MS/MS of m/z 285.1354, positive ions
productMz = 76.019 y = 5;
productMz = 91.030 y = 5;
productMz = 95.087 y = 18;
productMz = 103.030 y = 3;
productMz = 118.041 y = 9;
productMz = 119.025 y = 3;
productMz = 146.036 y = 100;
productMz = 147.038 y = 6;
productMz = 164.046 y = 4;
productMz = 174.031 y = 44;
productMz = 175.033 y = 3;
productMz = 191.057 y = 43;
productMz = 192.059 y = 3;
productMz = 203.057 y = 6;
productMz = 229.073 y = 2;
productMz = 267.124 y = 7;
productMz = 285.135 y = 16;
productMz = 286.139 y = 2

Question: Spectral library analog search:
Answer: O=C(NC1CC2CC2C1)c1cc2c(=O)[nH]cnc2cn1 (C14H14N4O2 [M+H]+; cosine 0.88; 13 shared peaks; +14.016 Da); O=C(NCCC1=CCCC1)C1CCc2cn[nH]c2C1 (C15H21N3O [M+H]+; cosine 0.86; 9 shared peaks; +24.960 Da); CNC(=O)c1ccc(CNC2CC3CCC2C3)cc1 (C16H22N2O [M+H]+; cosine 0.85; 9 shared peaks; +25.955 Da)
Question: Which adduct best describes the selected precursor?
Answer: [M+H]+
Question: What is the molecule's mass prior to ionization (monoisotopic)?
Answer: 284.1273
Question: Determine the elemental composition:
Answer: C15H16N4O2
Question: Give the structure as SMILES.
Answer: O=C(NCC1(C2CC2)CC1)c1cc2c(=O)[nH]cnc2cn1
Question: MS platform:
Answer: Bruker timsTOF Pro 2
Question: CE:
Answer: 20/40/60 eV combined
